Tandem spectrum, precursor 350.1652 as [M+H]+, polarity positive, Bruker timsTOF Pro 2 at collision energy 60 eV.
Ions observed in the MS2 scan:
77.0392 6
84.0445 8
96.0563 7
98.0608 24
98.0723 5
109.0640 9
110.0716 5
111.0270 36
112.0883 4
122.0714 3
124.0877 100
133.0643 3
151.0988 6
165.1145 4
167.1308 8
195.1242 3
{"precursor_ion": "C16H24N5O2S+", "fragments": "151.0988 C7H11N4+, 124.0877 C6H10N3+, 111.0270 C6H7S+, 110.0716 C5H8N3+, 98.0723 C4H8N3+, 98.0608 C5H8NO+, 96.0563 C4H6N3+, 84.0445 C4H6NO+", "formula": "C16H23N5O2S", "rdbe": "8", "groups": "amide, tertiary amine, morpholine, thiophene", "smiles": "CCc1n[nH]c(C2CN(CC(=O)NCCc3ccsc3)CCO2)n1"}
